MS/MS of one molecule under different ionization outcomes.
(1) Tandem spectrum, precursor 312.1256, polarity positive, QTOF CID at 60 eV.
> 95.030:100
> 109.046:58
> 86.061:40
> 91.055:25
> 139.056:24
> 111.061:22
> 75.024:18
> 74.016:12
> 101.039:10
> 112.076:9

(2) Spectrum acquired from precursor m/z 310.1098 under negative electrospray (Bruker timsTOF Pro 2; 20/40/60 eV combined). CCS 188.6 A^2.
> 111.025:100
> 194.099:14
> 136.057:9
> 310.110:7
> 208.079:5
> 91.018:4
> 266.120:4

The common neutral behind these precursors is 311.1183 from 312.1256 as [M+H]+; 311.1171 from 310.1098 as [M-H]-.
{"formula": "C15H18FNO5", "fragments": "from the [M-H]- precursor, 208.079 C11H11FNO2-; 194.099 C11H13FNO-; 136.057 C8H7FN-; 111.025 C6H4FO-; 91.018 C6H3O-", "smiles": "CC(Oc1cccc(F)c1)C(=O)N1CCOCC1CC(=O)O"}
